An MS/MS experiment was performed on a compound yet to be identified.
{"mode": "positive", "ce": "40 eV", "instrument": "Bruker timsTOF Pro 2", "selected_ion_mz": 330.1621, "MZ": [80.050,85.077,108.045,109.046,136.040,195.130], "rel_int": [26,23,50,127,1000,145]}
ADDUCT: [M+H]+
NEUTRAL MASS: 329.1540
PRECURSOR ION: C18H21FN3O2+
FRAGMENTS: 195.130 C11H16FN2+, 136.040 C7H6NO2+, 109.046 C7H6F+
DIAGNOSTIC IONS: 109.046 = fluorobenzyl
FORMULA: C18H20FN3O2
RDBE: 10
GROUPS: amide; tertiary amine; benzene ring; pyridine; piperazine; aryl fluoride
SMILES: Cc1cc(=O)[nH]cc1C(=O)N1CCN(Cc2cccc(F)c2)CC1
